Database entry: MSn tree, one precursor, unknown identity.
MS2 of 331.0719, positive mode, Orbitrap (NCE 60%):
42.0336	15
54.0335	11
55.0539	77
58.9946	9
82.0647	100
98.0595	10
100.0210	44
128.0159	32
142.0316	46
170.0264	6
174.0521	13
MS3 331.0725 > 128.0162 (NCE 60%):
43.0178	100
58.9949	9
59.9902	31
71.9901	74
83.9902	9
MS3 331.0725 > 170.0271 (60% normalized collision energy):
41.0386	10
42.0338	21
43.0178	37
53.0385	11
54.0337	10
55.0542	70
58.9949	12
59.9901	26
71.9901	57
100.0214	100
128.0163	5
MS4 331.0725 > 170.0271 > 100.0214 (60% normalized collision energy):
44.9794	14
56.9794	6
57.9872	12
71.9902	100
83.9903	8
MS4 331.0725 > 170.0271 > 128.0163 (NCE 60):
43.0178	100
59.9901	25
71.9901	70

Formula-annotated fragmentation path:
C14H14F3N2O2S+ -(C9H8F3NO)-> C5H6NOS+
C14H14F3N2O2S+ -(C7H6F3N)-> C7H8NO2S+ -(C3H2O2)-> C4H6NS+
C14H14F3N2O2S+ -(C7H6F3N)-> C7H8NO2S+ -(C2H2O)-> C5H6NOS+
adduct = [M+H]+
formula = C14H13F3N2O2S
smiles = Cc1nc(SCC(=O)Nc2cccc(C(F)(F)F)c2)oc1C
